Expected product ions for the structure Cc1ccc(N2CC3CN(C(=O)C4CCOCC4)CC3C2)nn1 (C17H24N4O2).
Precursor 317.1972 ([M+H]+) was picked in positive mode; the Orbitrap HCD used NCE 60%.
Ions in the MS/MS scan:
mz,intensity
43.018,10
57.070,20
67.054,37
85.064,17
95.060,16
138.102,10
162.102,7
205.145,100
